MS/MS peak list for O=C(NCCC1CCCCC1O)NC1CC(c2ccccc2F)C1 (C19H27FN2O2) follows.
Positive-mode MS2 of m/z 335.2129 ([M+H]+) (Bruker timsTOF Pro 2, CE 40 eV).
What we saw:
moderate (5-30%): [134.053 129.070 109.045 81.071 67.055]
major (30-100%): [149.077 126.128 109.102]
